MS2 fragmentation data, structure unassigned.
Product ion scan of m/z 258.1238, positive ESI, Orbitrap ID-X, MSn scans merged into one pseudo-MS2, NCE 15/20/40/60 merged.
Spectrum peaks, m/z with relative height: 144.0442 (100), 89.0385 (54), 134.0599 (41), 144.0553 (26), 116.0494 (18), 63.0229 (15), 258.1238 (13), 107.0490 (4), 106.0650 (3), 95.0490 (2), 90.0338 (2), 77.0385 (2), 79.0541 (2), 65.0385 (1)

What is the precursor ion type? [M+H]+
What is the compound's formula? C14H15N3O2
Substructures: amide; benzene ring; indole; pyrrolidine
Annotated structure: [nH]1ccc2cc(C(=O)N3CCC(C(N)=O)C3)ccc12
